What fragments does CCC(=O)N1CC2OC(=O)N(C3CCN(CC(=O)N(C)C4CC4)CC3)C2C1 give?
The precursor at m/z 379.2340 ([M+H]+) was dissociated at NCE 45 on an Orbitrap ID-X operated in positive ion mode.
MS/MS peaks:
STRONG, >30% at m/z 280.1661 [C14H22N3O3+]; 237.1238 [C12H17N2O3+]; 44.0495 [C2H6N+].
MEDIUM, 5-30% at m/z 137.1075 [C8H13N2+]; 124.0757 [C7H10NO+]; 114.0550 [C5H8NO2+]; 96.0808 [C6H10N+]; 68.0494 [C4H6N+].
WEAK, <5% at m/z 181.0975 [C9H13N2O2+]; 70.0651 [C4H8N+].
